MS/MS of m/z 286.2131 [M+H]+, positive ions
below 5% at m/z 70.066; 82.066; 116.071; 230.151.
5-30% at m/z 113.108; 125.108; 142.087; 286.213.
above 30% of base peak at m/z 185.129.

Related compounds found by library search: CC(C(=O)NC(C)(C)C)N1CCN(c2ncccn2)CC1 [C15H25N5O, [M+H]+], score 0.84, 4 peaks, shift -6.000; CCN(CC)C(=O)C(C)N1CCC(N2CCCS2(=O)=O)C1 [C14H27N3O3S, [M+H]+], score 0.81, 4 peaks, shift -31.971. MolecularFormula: C14H27N3O3. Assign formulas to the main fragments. 230.151 C10H20N3O3+, 185.129 C9H17N2O2+, 142.087 C7H12NO2+, 125.108 C7H13N2+, 116.071 C5H10NO2+, 113.108 C6H13N2+, 82.066 C5H8N+. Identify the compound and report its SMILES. CC(C)(C)NC(=O)C(C)N1CCN(C(=O)COC)CC1. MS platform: Bruker timsTOF Pro 2. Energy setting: 20/40/60 eV combined. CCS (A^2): 175.4.
